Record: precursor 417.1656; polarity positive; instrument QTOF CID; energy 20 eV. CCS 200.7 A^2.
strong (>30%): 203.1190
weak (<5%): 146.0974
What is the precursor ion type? [M+H]+. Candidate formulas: C20H19F3N6O (+2.6 ppm), C16H34Cl2N4S2 (-4.5 ppm), C14H29N2O10P (+5.6 ppm), C19H27ClF2N4S (-7.2 ppm); 168 CHNOPSFCl formulas within 10 ppm. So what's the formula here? C20H19F3N6O. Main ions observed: 203.1190 C12H15N2O+. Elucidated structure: NC(=O)C1(c2ccccc2)CCN(Cc2nnnn2-c2ccc(C(F)(F)F)cc2)C1.
